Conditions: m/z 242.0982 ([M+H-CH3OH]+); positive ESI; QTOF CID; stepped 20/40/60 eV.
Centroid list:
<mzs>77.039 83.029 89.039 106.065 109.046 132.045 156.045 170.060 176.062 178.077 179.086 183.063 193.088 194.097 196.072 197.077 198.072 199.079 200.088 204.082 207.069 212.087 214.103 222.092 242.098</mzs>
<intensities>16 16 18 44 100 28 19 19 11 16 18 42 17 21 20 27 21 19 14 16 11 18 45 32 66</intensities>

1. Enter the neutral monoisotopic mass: 273.1165
2. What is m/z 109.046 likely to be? C7H6F+
3. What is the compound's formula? C16H16FNO2
4. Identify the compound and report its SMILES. COCc1cccc(NC(=O)Cc2cccc(F)c2)c1
